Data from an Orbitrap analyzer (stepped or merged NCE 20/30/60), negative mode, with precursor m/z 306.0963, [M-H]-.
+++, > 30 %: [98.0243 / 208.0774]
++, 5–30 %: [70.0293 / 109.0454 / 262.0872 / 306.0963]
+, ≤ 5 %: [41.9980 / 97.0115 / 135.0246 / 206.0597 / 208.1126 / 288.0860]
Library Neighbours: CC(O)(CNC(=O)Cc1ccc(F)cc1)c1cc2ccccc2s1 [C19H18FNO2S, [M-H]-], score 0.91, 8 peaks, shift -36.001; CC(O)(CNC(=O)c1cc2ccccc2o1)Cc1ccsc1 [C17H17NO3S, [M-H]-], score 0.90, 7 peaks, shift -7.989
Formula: C16H18FNO2S
Groups: amide, alcohol, benzene ring, thiophene, aryl fluoride
Name: 2-(4-fluorophenyl)-N-{2-hydroxy-2-[(thiophen-3-yl)methyl]propyl}acetamide
Smiles: CC(O)(CNC(=O)Cc1ccc(F)cc1)Cc1ccsc1
